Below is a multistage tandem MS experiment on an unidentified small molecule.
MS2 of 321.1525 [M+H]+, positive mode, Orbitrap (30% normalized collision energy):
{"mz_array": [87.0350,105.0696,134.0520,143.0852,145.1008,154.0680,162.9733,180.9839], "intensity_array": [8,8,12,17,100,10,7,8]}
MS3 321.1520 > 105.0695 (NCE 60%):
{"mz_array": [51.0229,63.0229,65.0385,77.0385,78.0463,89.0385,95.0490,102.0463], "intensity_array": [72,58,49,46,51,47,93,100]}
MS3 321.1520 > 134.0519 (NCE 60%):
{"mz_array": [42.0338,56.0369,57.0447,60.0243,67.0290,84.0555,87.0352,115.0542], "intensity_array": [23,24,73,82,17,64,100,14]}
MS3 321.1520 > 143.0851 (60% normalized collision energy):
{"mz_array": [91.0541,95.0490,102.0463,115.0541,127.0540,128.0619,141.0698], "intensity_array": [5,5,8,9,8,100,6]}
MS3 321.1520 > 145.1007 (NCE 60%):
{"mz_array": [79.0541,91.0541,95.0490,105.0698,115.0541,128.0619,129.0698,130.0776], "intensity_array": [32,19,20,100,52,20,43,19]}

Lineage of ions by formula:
C16H19F2N4O+ -(C8H10F2N4O)-> C8H9+
C16H19F2N4O+ -(C12H13NO)-> C4H6F2N3+
C16H19F2N4O+ -(C5H8F2N4O)-> C11H11+
C16H19F2N4O+ -(C5H6F2N4O)-> C11H13+
Q: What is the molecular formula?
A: C16H18F2N4O
Q: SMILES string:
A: Cc1ccccc1CC1CN(C(=O)Nc2cnn(C(F)F)c2)C1
